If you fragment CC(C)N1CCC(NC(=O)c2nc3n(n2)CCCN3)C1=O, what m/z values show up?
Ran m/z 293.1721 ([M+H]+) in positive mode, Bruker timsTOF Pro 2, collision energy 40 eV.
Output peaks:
[84.0447,1.00]
[122.0463,0.05]
[123.0305,0.12]
[126.0918,0.35]
[150.0777,0.39]
[151.0618,0.93]
[176.0931,0.05]
[194.1042,0.02]
Ion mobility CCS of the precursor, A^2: 170.7
